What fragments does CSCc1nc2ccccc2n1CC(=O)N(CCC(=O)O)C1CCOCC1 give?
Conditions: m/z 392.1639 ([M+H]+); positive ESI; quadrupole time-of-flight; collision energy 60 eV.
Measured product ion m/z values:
strong (>30%): 131.061 145.077 146.084 172.088 188.083
medium (5-30%): 92.050 133.077 143.061 171.056 173.071 185.108 216.114
Ion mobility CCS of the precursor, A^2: 192.7
